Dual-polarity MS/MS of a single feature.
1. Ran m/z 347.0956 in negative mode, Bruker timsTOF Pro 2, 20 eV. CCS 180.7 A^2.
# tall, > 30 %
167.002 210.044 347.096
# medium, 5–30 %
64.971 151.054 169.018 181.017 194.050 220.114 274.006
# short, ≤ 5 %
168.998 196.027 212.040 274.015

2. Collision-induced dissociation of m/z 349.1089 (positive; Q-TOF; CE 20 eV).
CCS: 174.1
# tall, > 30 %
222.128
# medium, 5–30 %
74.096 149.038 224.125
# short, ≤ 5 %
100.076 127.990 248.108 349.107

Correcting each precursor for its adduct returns 348.1029 from 347.0956 as [M-H]-; 348.1016 from 349.1089 as [M+H]+.
FORMULA	C13H21ClN4O3S
FRAGMENTS	from the [M-H]- precursor, 220.114 C8H18N3O2S-; 210.044 C9H9ClN3O-; 181.017 C8H6ClN2O-; 169.018 C7H6ClN2O-; 167.002 C7H4ClN2O-
SMILES	CCN(CC)S(=O)(=O)N1CCN(C(=O)c2cc(Cl)c[nH]2)CC1
NAME	4-(4-chloro-1H-pyrrole-2-carbonyl)-N,N-diethylpiperazine-1-sulfonamide
